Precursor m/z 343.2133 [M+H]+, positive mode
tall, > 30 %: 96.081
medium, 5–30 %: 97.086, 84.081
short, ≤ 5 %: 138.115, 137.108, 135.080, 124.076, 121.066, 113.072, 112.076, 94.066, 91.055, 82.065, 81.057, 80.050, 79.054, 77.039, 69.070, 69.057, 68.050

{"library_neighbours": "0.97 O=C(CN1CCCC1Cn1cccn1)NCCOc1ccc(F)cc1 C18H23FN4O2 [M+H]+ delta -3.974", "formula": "C19H26N4O2", "precursor_ion": "C19H27N4O2+", "fragments": "96.081 C6H10N+, 84.081 C5H10N+, 68.050 C4H6N+", "smiles": "c1ccc(C)cc1OCCNC(=O)CN1CCCC1Cn1cccn1", "instrument": "Bruker timsTOF Pro 2", "collision_energy": "60 eV", "ccs": "183.6"}
